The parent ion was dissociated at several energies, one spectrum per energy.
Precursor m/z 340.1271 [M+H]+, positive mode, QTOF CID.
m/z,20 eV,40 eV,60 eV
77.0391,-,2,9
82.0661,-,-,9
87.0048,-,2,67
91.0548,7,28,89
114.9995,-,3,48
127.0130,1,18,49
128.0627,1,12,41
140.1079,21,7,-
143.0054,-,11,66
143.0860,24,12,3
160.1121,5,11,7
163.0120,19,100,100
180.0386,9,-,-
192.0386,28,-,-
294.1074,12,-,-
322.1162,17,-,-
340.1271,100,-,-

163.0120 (C5H2F3N2O+) becomes the base peak at high energy, while 340.1271 (C16H17F3N3O2+) holds that role at low energy.
1. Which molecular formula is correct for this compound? C16H16F3N3O2
2. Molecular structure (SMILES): O=C(c1cc(C(F)(F)F)n[nH]1)N1CCC(CO)(c2ccccc2)C1
